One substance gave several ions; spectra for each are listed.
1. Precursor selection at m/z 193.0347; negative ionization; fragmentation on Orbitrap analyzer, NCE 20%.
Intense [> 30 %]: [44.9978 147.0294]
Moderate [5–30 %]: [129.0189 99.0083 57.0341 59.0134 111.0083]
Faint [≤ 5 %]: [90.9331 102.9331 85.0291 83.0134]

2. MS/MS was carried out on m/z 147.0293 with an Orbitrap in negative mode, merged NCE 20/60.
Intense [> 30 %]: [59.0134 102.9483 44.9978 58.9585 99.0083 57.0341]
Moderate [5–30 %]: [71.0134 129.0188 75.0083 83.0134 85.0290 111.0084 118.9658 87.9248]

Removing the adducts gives 148.0365 from 193.0347 as [M+HCOO]-, 148.0366 from 147.0293 as [M-H]-.
FORMULA	C5H8O5
FRAGMENTS	from the [M+HCOO]- precursor, 147.0294 C5H7O5-, 129.0189 C5H5O4-, 99.0083 C4H3O3-, 57.0341 C3H5O-, 44.9978 CHO2-
CLASS	Carbohydrates and carbohydrate conjugates
NP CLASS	Carbohydrates > Saccharides
SMILES	O=C1OC(CO)C(O)C1O
REPORTED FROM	Austrocedrus chilensis
